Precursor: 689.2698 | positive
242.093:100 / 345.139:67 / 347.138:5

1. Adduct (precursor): [2M+H]+
2. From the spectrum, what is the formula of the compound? C17H20N4O2S
3. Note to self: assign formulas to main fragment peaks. 242.093 C13H12N3O2+
4. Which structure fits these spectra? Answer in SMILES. Cc1ccc(C(=O)N2CCSCC2)cc1NC(=O)c1cnn(C)c1
5. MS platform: Bruker timsTOF Pro 2
6. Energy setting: stepped 20/40/60 eV
7. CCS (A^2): 253.3
